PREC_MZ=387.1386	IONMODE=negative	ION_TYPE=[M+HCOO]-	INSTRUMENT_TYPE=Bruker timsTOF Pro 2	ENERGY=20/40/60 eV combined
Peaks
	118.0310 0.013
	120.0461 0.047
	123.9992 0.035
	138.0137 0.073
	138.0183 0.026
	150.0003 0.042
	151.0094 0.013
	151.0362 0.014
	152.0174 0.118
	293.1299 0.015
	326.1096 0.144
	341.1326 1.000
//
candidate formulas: C10H24FN6O2PS (+0.3 ppm), C19H22N2O2S (+0.6 ppm), C16H20F2N2O4 (+3.8 ppm); 63 CHNOPSFCl formulas within 10 ppm
formula: C19H22N2O2S
smiles: C(NC(=O)NCc1ccc2c(c1)CCC2)c1ccc(S(C)=O)cc1
